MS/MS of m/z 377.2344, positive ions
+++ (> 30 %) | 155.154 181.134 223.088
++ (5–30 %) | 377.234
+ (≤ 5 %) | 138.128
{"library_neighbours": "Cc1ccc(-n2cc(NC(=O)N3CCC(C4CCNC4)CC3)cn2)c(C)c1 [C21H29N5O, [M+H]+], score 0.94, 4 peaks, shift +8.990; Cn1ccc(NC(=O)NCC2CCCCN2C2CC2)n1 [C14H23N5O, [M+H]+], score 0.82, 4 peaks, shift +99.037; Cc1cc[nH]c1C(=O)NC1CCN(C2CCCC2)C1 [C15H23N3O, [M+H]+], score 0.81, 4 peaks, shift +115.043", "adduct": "[M+H]+", "neutral_mass": "376.2275", "candidate_formulas": "C10H27F3N10O2 (+0.2 ppm), C20H29FN4O2 (-0.9 ppm), C15H29F5N4O (+2.6 ppm), C13H26F2N10O (+3.2 ppm), C15H32N6O3S (+3.9 ppm); 19 CHNOPSFCl formulas within 5 ppm", "formula": "C20H29FN4O2", "fragments": "223.088 C11H12FN2O2+; 181.134 C10H17N2O+; 155.154 C9H19N2+", "smiles": "O=C(Nc1cc(F)cc(N2CCOCC2)c1)N1CCC(C2CCCN2)CC1", "instrument": "Orbitrap ID-X", "collision_energy": "NCE 20"}
